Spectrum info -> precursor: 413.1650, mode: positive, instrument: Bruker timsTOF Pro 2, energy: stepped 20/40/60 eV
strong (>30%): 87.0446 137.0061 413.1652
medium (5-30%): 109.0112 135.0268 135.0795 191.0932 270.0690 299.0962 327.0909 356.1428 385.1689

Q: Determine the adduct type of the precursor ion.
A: [M+H]+
Q: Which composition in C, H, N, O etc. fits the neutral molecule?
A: C21H24N4O3S
Q: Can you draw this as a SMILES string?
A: O=C1CN(c2ccc(NC(=O)c3ccccc3SCC3CCCO3)cn2)CCN1
